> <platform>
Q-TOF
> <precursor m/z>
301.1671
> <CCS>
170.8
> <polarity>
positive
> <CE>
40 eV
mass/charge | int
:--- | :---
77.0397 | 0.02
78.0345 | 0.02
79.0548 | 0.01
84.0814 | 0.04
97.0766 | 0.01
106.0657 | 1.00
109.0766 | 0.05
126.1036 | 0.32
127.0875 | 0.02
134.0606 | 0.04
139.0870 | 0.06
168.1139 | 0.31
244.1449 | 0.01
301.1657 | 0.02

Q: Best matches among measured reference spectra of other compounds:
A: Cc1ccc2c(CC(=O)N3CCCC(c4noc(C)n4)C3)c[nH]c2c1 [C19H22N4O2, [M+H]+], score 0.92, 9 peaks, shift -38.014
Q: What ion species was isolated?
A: [M+H]+
Q: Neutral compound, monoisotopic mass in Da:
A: 300.1586
Q: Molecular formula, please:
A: C16H20N4O2
Q: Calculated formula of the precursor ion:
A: C16H21N4O2+
Q: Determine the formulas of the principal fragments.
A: 168.1139 C8H14N3O+; 139.0870 C7H11N2O+; 134.0606 C8H8NO+; 126.1036 C6H12N3+; 109.0766 C6H9N2+; 106.0657 C7H8N+; 84.0814 C5H10N+
Q: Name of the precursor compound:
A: 1-[3-(5-methyl-1,2,4-oxadiazol-3-yl)piperidin-1-yl]-3-(pyridin-4-yl)propan-1-one
Q: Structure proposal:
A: Cc1nc(C2CCCN(C(=O)CCc3ccncc3)C2)no1
